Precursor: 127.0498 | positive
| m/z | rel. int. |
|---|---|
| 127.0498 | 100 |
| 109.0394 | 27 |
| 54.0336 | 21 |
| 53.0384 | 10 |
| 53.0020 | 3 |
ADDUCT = [M+H]+
FORMULA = C5H6N2O2
FRAGMENTS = 109.0394 C5H5N2O+
NEUTRAL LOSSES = H2O (water) to 109.0394
GROUPS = carboxylic acid, pyrazole
SMILES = Cc1cc(C(=O)O)n[nH]1
NAME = 5-Methyl-1H-pyrazole-3-carboxylic acid
INSTRUMENT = Orbitrap ID-X, MSn scans merged into one pseudo-MS2
COLLISION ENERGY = stepped or merged NCE 20/40/60
